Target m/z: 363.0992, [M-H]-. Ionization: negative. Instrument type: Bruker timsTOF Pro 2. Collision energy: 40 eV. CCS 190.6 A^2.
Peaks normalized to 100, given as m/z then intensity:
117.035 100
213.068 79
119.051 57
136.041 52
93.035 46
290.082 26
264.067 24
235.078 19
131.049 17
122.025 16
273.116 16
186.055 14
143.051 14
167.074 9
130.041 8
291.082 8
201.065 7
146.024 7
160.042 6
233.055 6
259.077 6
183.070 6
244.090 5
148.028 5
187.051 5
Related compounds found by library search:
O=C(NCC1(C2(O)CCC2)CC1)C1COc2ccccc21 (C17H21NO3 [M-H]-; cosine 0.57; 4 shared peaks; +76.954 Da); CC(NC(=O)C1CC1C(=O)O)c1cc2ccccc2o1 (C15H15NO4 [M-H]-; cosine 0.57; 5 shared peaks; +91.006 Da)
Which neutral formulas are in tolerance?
C20H16N2O5 (+1.5 ppm), C15H22ClF5S (+3.8 ppm), C10H17ClF4N6O2 (+7.4 ppm), C14H21ClN2O7 (+7.5 ppm), C13H23ClF2O7 (-9.8 ppm); 132 CHNOPSFCl formulas within 10 ppm
Identify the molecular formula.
C20H16N2O5
Structure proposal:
O=C(c1cc(=O)c2ccccc2o1)N(Cc1ccc([N+](=O)[O-])cc1)C1CC1
